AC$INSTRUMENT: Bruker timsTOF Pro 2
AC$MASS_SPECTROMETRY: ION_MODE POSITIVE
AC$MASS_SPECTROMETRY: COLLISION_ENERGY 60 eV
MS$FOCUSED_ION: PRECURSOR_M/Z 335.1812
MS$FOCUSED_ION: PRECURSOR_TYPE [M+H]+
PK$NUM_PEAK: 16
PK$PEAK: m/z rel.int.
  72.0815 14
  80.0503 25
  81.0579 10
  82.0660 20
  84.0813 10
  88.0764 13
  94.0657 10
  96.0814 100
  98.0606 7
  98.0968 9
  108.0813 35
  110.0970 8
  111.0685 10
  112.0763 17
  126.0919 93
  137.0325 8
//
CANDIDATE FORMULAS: C13H21F3N6O (+3.1 ppm), C15H22N6O3 (-4.2 ppm), C18H23F5 (+5.8 ppm), C10H25F3N6OS (-7.0 ppm), C16H28FO4P (+9.0 ppm); 36 CHNOPSFCl formulas within 10 ppm
FORMULA: C13H21F3N6O
FRAGMENTS: 126.0919 C7H12NO+, 112.0763 C6H10NO+, 108.0813 C7H10N+, 96.0814 C6H10N+, 82.0660 C5H8N+
SMILES: CCN1CCC2OCCN(Cc3nnnn3CC(F)(F)F)C2C1
